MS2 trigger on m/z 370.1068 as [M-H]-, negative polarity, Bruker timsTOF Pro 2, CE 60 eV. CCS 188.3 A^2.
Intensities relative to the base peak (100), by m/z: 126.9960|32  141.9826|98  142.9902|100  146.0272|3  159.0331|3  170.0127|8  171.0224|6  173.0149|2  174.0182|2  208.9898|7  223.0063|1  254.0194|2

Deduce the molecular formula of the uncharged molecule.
C17H22ClNO6
Molecular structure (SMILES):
CCCOc1c(Cl)cc(C(=O)N2CCOCC2C(=O)O)cc1OCC
Which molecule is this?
4-(3-chloro-5-ethoxy-4-propoxybenzoyl)morpholine-3-carboxylic acid
